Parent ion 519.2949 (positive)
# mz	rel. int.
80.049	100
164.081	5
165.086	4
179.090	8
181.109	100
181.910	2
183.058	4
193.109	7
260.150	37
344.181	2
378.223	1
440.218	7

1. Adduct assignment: [2M+H]+
2. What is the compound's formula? C13H17N5O
3. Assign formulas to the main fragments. 260.150 C13H18N5O+, 193.109 C9H13N4O+, 181.109 C8H13N4O+, 164.081 C8H10N3O+, 80.049 C5H6N+
4. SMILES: C1(=O)C(NCc2cc[nH]c2)CCN1c1cnn(C)c1
5. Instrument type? Bruker timsTOF Pro 2
6. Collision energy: 40 eV
7. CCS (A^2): 232.6
